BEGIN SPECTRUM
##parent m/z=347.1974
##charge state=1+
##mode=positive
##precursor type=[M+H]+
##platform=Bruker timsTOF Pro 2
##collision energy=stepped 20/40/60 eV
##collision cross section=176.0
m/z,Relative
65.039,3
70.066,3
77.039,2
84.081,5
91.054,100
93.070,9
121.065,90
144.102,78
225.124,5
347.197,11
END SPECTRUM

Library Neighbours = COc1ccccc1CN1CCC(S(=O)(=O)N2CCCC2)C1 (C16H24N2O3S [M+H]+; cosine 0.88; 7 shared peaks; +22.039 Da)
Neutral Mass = 346.1893
Formula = C19H26N2O4
Fragments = 225.124 C11H17N2O3+; 144.102 C7H14NO2+; 121.065 C8H9O+; 93.070 C7H9+; 91.054 C7H7+
Smiles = c1(C)cc(C2CCCN2CC(O)COCc2ccccc2OC)on1
Name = 1-[(2-methoxyphenyl)methoxy]-3-[2-(3-methyl-1,2-oxazol-5-yl)pyrrolidin-1-yl]propan-2-ol
